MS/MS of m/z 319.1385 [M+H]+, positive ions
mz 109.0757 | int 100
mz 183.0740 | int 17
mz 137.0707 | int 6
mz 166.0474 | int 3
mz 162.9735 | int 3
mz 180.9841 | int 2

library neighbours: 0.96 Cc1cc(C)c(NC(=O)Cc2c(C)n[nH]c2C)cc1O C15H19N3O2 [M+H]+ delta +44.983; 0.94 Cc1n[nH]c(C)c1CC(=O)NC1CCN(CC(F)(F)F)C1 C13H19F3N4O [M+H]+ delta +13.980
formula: C13H17F3N4O2
fragments: 183.0740 C6H10F3N2O+; 137.0707 C7H9N2O+; 109.0757 C6H9N2+
groups: amide; pyrrolidine; pyrazole; trifluoromethyl
smiles: CC(C(=O)N1CC(C(N)=O)C(C(F)(F)F)C1)c1cnn(C)c1
name: rac-(3R,4R)-1-[2-(1-methyl-1H-pyrazol-4-yl)propanoyl]-4-(trifluoromethyl)pyrrolidine-3-carboxamide
instrument: Orbitrap ID-X
collision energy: NCE 30
